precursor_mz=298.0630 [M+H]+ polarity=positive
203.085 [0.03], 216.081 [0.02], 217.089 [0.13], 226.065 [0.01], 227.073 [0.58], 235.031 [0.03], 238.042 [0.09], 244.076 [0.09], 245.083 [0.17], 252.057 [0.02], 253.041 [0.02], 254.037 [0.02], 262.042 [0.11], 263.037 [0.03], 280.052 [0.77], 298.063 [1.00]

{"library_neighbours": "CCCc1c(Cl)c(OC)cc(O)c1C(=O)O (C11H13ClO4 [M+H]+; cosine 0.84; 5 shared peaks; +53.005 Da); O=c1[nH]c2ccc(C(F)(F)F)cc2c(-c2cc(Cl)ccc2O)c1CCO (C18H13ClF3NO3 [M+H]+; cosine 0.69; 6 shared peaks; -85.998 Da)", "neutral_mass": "297.0557", "formula": "C17H12ClNO2", "neutral_losses": "H2O (water) to 280.052", "smiles": "CC(=O)c1c(-c2ccccc2)c2cc(Cl)ccc2[nH]c1=O", "instrument": "Orbitrap ID-X", "collision_energy": "merged NCE 20/45/60"}
